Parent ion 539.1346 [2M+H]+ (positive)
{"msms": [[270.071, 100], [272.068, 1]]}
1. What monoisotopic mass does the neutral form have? 269.0634
2. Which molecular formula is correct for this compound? C11H12FN3O2S
3. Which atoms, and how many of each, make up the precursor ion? C22H25F2N6O4S2+
4. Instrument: Bruker timsTOF Pro 2
5. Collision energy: 20 eV
6. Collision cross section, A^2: 212.7
